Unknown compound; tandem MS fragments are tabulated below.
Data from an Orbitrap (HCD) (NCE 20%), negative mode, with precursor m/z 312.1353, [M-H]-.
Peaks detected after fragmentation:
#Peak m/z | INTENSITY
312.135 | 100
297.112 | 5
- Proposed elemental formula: C17H19N3O3
- Which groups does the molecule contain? amide, methoxy, benzene ring, pyridine
- Structural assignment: COc1cc(NC(=O)c2cccnc2)ccc1NC(=O)C(C)C
- Compound: N-[4-(isobutyrylamino)-3-methoxyphenyl]nicotinamide
